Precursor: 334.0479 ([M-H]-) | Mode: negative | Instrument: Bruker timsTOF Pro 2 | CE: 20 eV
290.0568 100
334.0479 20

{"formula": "C15H11F2N3O2S", "fragments": "290.0568 C14H10F2N3S-", "groups": "carboxylic acid, benzene ring, pyrazole, thiazole", "smiles": "Cn1cc(C=Cc2nc3ccc(C(=O)O)cc3s2)c(C(F)F)n1"}
